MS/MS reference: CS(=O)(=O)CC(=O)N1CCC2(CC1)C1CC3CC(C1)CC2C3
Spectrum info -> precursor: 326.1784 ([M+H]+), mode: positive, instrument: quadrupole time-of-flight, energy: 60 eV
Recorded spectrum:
++ 5 to 30%	91.0548, 105.0703 [C8H9+], 119.0861 [C9H11+], 133.1017 [C10H13+], 149.1205, 162.1374, 176.1439 [C12H18N+], 204.1753 [C14H22N+], 218.1547 [C14H20NO+], 232.1702 [C15H22NO+]
+++ over 30%	190.1597 [C13H20N+], 206.1911 [C14H24N+]
